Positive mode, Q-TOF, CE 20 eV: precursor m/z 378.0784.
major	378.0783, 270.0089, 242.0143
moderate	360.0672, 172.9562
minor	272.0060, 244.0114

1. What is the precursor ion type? [M+H]+
2. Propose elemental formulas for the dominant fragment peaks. 360.0672 C18H16Cl2N3O+; 270.0089 C12H10Cl2NO2+; 242.0143 C11H10Cl2NO+; 172.9562 C7H3Cl2O+
3. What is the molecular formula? C18H17Cl2N3O2
4. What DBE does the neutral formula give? 11
5. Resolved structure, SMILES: c1(CNC(=O)C2CCCN2C(=O)c2ccc(Cl)c(Cl)c2)ccccn1
